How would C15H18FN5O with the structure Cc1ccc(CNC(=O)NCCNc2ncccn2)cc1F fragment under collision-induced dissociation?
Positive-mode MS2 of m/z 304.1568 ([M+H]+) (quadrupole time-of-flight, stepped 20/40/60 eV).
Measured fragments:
intense, over 30%: [122.072 [C6H8N3+], 165.078 [C7H9N4O+]]
moderate, 5 to 30%: [80.050, 95.061, 96.057, 123.063, 139.099]
faint, up to 5%: [77.039 [C6H5+], 78.035, 79.029 [C4H3N2+], 103.054 [C8H7+], 209.109 [C11H14FN2O+]]
